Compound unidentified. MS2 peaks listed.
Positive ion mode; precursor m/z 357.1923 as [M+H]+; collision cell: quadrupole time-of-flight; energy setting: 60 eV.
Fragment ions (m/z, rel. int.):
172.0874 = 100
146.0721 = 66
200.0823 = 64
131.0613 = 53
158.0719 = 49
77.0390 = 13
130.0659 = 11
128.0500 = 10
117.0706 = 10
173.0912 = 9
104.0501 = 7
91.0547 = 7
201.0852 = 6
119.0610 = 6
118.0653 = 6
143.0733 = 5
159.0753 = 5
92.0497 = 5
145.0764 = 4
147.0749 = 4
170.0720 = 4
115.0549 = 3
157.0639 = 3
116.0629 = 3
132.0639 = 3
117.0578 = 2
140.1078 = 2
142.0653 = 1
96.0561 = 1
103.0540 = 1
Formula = C19H24N4O3
Smiles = O=C(O)CCC1CCCCN1C(=O)CCc1nncn1-c1ccccc1
